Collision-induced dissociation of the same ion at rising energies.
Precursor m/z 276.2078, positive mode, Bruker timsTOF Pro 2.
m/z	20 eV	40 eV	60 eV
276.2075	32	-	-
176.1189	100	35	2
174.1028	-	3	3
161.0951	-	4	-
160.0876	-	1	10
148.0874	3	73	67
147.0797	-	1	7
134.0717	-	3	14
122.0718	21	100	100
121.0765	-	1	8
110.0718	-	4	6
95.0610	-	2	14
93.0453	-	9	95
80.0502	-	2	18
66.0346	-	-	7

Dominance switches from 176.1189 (C10H14N3+) to 122.0718 (C6H8N3+) across the collision energy range.
Question: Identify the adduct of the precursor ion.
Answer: [M+H]+
Question: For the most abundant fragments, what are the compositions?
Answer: 176.1189 C10H14N3+, 160.0876 C9H10N3+, 148.0874 C8H10N3+, 134.0717 C7H8N3+, 122.0718 C6H8N3+, 95.0610 C5H7N2+, 93.0453 C5H5N2+, 80.0502 C5H6N+
Question: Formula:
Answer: C16H25N3O
Question: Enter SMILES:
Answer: Cc1ccnc(N2CCC(OCC3CCCC3)CC2)n1
